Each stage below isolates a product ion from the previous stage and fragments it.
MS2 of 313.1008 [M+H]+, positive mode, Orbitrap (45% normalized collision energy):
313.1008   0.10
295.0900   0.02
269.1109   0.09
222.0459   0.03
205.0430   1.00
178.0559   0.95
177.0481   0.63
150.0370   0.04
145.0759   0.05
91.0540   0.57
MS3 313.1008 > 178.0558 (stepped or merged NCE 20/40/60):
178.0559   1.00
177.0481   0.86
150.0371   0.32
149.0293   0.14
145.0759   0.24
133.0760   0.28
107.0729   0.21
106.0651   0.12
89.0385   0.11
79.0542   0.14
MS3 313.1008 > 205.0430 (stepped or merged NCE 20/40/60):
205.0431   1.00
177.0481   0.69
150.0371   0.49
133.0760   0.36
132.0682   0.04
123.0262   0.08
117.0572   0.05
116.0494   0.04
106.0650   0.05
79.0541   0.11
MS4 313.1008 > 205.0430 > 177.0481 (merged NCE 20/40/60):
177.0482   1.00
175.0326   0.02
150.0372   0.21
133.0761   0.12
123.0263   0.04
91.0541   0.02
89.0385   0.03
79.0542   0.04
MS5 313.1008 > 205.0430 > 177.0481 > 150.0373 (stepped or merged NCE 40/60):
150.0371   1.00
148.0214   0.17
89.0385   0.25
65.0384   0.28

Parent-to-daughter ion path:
C17H17N2O2S+ -(C8H7O2)-> C9H10N2S+
C17H17N2O2S+ -(C7H8O)-> C10H9N2OS+ -(CO)-> C9H9N2S+ -(CHN)-> C8H8NS+
Elemental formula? C17H16N2O2S. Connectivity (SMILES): c1ccccc1COC(=O)c1sc2nc(C)cc(C)c2c1N.
